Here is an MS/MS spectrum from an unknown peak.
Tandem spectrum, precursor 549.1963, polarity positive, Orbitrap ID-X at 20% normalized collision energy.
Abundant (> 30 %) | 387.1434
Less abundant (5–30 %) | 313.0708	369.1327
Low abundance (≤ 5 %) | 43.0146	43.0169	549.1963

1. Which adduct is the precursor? [M+H]+
2. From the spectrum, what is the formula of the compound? C27H32O12
3. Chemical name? Maohuoside A
4. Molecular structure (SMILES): C1(Oc2cc(O)c3c(=O)c(O)c(-c4ccc(OC)cc4)oc3c2CCC(C)(C)O)OC(CO)C(O)C(O)C1O
